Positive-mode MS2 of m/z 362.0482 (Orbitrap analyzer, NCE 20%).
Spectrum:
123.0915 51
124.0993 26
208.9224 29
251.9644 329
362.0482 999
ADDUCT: [M+H]+
NEUTRAL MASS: 361.0419
PRECURSOR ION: C14H18Cl2N3O2S+
FRAGMENTS: 251.9644 C8H8Cl2NO2S+; 123.0915 C7H11N2+
FORMULA: C14H17Cl2N3O2S
RDBE: 7
GROUPS: sulfonamide, benzene ring, pyrazole, aryl chloride
SMILES: CCn1ncc(CN(C)S(=O)(=O)c2cc(Cl)ccc2Cl)c1C
